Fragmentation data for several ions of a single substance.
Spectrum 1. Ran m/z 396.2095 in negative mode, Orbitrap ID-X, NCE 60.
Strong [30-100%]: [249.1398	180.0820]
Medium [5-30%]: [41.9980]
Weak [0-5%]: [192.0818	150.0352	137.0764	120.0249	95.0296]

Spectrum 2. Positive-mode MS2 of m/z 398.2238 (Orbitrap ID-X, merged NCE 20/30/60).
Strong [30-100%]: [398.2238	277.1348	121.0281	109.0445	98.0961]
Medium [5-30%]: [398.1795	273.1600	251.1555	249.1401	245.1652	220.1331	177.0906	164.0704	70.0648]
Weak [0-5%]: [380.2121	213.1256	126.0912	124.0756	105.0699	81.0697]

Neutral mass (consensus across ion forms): 397.2168 from 396.2095 as [M-H]-; 397.2165 from 398.2238 as [M+H]+
Formula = C23H28FN3O2
Fragments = from the [M+H]+ precursor, 277.1348 C15H18FN2O2+, 273.1600 C16H21N2O2+, 251.1555 C14H20FN2O+, 109.0445 C7H6F+, 98.0961 C6H12N+
Smiles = C1(C)(C(=O)NCc2ccc(F)cc2)CCCN(C(=O)NCCc2ccccc2)C1
Name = N3-[(4-FLUOROPHENYL)METHYL]-3-METHYL-N1-(2-PHENYLETHYL)PIPERIDINE-1,3-DICARBOXAMIDE
